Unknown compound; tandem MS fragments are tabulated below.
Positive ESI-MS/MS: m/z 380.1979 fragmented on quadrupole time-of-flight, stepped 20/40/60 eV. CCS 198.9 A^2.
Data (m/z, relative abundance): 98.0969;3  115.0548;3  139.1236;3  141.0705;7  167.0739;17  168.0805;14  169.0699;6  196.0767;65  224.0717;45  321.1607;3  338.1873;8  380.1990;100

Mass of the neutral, [M+H]+ basis: 380.1979 - 1.0073 = 379.1906 Da
Considering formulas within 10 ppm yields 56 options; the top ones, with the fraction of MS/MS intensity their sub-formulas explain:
C15H25N9OS +0.9 ppm, 82%
C22H25N3O3 +2.7 ppm, 88%
C12H23F2N9O3 +3.8 ppm, 83%
Consensus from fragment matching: C22H25N3O3 (+2.7 ppm error, RDBE 12).
Main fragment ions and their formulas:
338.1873 C20H24N3O2+, loss of ketene (C2H2O)
224.0717 C14H10NO2+, loss of C8H16N2O
196.0767 C13H10NO+, loss of C9H16N2O2
168.0805 C12H10N+, loss of C10H16N2O3
167.0739 C12H9N+, loss of C10H17N2O3
98.0969 C6H12N+, loss of C16H14N2O3
Proposed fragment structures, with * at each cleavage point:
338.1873 *NCC1CCCN(C(=O)c2cncc(-c3ccc4c(c3)CCO4)c2)C1
224.0717 *C(=O)c1cncc(-c2ccc3c(c2)CCO3)c1
196.0767 *c1cncc(-c2ccc3c(c2)CCO3)c1
98.0969 *CC1CCCN(*)C1
Annotation: CC(=O)NCC1CCCN(C(=O)c2cncc(-c3ccc4c(c3)CCO4)c2)C1, C22H25N3O3
